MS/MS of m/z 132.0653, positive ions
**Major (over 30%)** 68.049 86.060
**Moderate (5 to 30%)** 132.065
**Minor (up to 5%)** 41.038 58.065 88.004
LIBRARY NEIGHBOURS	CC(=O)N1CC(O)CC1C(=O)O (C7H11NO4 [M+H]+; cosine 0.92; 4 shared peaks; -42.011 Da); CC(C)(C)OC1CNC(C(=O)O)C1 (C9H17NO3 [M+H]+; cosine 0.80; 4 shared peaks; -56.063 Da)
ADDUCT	[M+H]+
CANDIDATE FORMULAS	C5H9NO3 (-1.7 ppm)
FORMULA	C5H9NO3
FRAGMENTS	86.060 C4H8NO+, 68.049 C4H6N+, 58.065 C3H8N+
RDBE	2
CLASS	Carboxylic acids and derivatives / Amino acids, peptides, and analogues
SMILES	O=C(O)C1CC(O)CN1
NAME	L-Hydroxyproline
REPORTED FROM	Vicia faba, Caenorhabditis elegans, Homo sapiens
INSTRUMENT	Orbitrap ID-X
COLLISION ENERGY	NCE 30%
